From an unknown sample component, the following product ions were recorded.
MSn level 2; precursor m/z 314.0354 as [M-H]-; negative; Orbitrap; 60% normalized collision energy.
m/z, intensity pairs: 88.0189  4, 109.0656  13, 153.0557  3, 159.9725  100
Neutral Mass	315.0429
Precursor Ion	C14H14Cl2NO3-
Fragments	159.9725 C6H4Cl2N-; 109.0656 C7H9O-; 88.0189 C6H2N-
Formula	C14H15Cl2NO3
Rdbe	7
Groups	carboxylic acid; amide; benzene ring; aryl chloride
Smiles	O=C(O)C1CCCCC1C(=O)Nc1cc(Cl)cc(Cl)c1
Name	(1R,2S)-VU0155041
